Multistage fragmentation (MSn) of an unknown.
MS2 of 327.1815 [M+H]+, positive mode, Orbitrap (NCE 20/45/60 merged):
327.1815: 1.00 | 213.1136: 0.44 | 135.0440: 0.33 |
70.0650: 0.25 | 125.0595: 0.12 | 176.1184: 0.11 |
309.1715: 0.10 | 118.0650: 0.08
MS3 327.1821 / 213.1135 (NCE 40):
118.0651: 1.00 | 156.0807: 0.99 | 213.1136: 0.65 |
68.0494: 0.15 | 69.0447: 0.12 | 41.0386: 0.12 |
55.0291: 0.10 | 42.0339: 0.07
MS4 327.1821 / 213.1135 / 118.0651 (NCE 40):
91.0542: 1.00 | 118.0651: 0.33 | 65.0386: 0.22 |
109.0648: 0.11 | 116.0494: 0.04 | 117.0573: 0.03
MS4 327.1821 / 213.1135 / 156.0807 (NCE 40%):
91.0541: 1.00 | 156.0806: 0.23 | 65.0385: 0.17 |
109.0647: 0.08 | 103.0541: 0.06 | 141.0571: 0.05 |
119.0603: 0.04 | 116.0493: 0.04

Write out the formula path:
C18H23N4O2+, minus C6H10O2 gives C12H13N4+, minus CH3N3 gives C11H10N+
From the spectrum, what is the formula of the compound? C18H22N4O2
Compound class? Azaspirodecane derivatives
Inferred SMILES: C12(CCN(c3nc(-c4cccc(C)c4)nnc3C)CC1)OCCO2
